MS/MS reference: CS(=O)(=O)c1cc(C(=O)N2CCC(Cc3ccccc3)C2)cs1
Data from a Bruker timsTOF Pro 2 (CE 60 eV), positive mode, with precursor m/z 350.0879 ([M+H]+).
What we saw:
68.9804 (25), 81.9880 (131), 91.0552 (279), 97.9830 (33), 105.0705 (26), 109.9829 (342), 115.0549 (82), 117.0707 (81), 128.0630 (37), 129.0702 (27), 130.0788 (27), 188.9685 (999)
CCS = 180.7
